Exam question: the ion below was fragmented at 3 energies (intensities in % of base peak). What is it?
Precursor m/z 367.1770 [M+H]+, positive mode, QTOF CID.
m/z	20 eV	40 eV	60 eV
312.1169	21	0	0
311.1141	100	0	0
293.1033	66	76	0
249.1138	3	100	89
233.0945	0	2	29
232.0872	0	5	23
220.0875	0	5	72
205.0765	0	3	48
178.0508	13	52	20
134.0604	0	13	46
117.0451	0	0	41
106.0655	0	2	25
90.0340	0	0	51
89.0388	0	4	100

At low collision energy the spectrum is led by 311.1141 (C16H15N4O3+); at high energy, 89.0388 (C7H5+) takes over.
Q: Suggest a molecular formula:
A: C20H22N4O3
Q: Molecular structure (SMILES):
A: C(NC(=O)OC(C)(C)C)c1ccc(C(=O)Nc2cccc3cn[nH]c23)cc1
